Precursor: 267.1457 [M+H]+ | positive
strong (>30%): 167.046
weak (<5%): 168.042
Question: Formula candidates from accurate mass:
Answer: C12H18N4O3 (+2.0 ppm), C10H23N2O4P (-4.2 ppm), C10H15FN8 (-7.3 ppm), C12H18F4N2 (-8.2 ppm); 11 CHNOPSFCl formulas within 10 ppm
Question: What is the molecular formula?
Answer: C12H18N4O3
Question: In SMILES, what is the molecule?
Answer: COc1ncnc(OC)c1C(=O)N1CCCNCC1
Question: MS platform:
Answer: Bruker timsTOF Pro 2
Question: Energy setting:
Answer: 40 eV
Question: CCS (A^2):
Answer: 160.6
